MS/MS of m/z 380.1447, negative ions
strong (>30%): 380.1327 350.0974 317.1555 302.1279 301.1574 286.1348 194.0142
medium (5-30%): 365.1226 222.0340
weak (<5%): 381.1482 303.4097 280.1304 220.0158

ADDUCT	[M-H]-
FORMULA	C21H23N3O2S
FRAGMENTS	350.0974 C19H16N3O2S-, 301.1574 C20H19N3-, 286.1348 C19H16N3-
SMILES	CC(Nc1ncnc2ccc(S(C)(=O)=O)cc12)c1ccc2c(c1)CCCC2
INSTRUMENT	Bruker timsTOF Pro 2
COLLISION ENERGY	40 eV
CCS	218.0
